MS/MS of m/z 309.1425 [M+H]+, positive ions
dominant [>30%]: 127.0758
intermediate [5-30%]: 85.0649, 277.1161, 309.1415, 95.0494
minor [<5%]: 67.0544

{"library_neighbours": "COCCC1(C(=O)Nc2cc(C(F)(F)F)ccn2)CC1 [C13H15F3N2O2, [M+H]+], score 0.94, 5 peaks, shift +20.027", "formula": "C13H19F3N2O3", "smiles": "COCCC1(C(=O)N2CC(C(N)=O)C(C(F)(F)F)C2)CC1", "instrument": "Bruker timsTOF Pro 2", "collision_energy": "20 eV", "ccs": "161.6"}
